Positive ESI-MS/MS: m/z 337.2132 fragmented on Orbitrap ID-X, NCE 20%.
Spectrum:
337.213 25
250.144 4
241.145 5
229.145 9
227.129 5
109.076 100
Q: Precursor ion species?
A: [M+H]+
Q: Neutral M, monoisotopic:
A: 336.2062
Q: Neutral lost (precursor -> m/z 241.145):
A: C5H8N2
Q: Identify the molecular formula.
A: C19H24N6
Q: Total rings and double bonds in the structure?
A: 11
Q: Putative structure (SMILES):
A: c1nnc(C2CCN(Cc3cnn(C)c3C)CC2)n1-c1ccccc1
Q: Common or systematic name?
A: 1-[(1,5-dimethyl-1H-pyrazol-4-yl)methyl]-4-(4-phenyl-4H-1,2,4-triazol-3-yl)piperidine
